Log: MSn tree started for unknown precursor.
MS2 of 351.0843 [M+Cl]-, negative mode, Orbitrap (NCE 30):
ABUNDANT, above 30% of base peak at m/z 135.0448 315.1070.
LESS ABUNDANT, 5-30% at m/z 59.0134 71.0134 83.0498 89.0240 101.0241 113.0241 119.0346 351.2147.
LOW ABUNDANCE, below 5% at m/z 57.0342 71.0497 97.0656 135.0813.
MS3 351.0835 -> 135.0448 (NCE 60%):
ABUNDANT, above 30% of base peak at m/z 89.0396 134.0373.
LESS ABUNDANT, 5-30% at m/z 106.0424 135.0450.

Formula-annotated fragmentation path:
C14H20ClO8- -(C6H13ClO6)-> C8H7O2-
{"formula": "C14H20O8", "class": "Organic oxygen compounds > Organooxygen compounds > Carbohydrates and carbohydrate conjugates", "np_class": "Shikimates and Phenylpropanoids > Phenylethanoids (C6-C2)", "name": "dopaol beta-D-glucoside", "smiles": "OCC1OC(OCCc2ccc(O)c(O)c2)C(O)C(O)C1O"}
